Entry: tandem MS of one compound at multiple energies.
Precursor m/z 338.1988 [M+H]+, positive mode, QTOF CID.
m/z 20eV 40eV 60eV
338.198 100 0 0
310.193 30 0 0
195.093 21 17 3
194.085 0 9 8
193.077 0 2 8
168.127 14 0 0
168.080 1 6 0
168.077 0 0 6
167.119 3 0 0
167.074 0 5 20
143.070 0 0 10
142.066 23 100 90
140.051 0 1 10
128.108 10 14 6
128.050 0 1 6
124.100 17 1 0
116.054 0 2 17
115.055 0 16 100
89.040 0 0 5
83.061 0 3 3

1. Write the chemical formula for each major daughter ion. 142.066 C10H8N+, 140.051 C10H6N+, 128.108 C7H14NO+
2. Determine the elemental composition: C19H23N5O
3. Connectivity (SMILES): c1(CN2CC(C)OC(C)C2)cn(Cc2cnc3ccccc3c2)nn1
4. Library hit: 3-[(4-{[(2R,6S)-2,6-dimethylmorpholin-4-yl]methyl}-1H-1,2,3-triazol-1-yl)methyl]quinoline
